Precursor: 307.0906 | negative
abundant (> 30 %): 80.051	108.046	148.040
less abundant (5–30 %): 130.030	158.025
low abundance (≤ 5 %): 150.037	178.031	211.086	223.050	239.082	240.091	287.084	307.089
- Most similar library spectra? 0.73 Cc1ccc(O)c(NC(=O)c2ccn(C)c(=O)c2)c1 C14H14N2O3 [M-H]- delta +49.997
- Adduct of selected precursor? [M-H]-
- Neutral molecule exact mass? 308.0972
- Give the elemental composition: C15H14F2N2O3
- 2D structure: N(C(=O)c1ccn(C)c(=O)c1)c1ccc(C)c(OC(F)F)c1
- Instrument: Bruker timsTOF Pro 2
- Collision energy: 40 eV
- Collision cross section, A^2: 172.7
